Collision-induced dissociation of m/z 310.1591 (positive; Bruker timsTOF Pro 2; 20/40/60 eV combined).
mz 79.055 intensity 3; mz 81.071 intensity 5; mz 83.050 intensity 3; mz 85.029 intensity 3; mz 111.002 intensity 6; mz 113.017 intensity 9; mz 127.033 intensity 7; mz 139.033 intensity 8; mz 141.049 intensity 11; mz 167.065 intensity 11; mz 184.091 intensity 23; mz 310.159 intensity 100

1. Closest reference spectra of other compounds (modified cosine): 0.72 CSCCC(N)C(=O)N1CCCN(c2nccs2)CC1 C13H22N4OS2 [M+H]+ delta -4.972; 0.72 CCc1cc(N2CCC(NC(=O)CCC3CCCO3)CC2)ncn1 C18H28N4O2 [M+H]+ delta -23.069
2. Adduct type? [M+H]+
3. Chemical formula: C15H23N3O2S
4. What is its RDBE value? 6
5. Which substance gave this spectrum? 2-(oxan-3-yl)-1-[4-(1,3-thiazol-2-yl)-1,4-diazepan-1-yl]ethan-1-one
6. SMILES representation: O=C(CC1CCCOC1)N1CCCN(c2nccs2)CC1
